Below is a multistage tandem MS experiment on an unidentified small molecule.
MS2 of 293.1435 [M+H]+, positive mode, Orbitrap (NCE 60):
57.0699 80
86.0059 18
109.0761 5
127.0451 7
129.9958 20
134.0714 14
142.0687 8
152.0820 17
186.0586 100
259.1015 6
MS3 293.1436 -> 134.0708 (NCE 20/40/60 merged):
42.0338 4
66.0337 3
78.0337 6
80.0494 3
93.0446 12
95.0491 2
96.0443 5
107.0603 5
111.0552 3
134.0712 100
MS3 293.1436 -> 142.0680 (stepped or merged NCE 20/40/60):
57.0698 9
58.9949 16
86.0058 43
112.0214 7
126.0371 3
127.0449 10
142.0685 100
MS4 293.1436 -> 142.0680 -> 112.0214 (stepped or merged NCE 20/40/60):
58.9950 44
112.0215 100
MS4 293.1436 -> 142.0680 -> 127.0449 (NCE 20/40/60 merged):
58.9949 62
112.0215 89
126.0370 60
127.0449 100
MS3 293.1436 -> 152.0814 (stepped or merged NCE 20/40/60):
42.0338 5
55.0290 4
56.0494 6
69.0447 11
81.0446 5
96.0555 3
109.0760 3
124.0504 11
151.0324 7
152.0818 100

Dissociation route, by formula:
C14H21N4OS+ -(C7H13NOS)-> C7H8N3+
C14H21N4OS+ -(C7H9N3O)-> C7H12NS+ -(C2H6)-> C5H6NS+
C14H21N4OS+ -(C7H9N3O)-> C7H12NS+ -(CH3)-> C6H9NS+
C14H21N4OS+ -(C7H11NS)-> C7H10N3O+
What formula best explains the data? C14H20N4OS. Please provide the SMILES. CCc1nn(C)cc1NC(=O)c1csc(C(C)(C)C)n1. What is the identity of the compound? 2-tert-butyl-N-(3-ethyl-1-methyl-1H-pyrazol-4-yl)-1,3-thiazole-4-carboxamide.
